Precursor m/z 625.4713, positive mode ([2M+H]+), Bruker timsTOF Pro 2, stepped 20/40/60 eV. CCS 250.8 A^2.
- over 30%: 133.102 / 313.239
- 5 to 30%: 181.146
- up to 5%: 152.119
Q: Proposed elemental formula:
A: C19H28N4
Q: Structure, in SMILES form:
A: C(CNCc1c(C)cc(C)cc1C)c1nnc2n1CCCCC2
